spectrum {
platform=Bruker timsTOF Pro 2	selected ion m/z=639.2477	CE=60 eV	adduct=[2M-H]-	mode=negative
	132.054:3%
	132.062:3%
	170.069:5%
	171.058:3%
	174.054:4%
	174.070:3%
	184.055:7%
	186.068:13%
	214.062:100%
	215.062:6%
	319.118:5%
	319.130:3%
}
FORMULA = C18H16N4O2
SMILES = O=C(Nc1ccc2c[nH]nc2c1)C1CC(=O)N(c2ccccc2)C1
